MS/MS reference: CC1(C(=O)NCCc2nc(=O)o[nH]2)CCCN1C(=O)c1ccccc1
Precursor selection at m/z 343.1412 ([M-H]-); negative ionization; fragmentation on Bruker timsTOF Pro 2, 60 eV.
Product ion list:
77.0389 26 C6H5-
106.0673 18 C7H8N-
111.0192 80 C4H3N2O2-
113.0704 26
119.0500 79 C8H7O-
128.0717 34
135.0548 36 C7H7N2O-
146.0607 100 C9H8NO-
153.0683 28
158.0727 30
172.0644 21 C10H8N2O-
185.0725 73 C11H9N2O-
CCS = 189.1
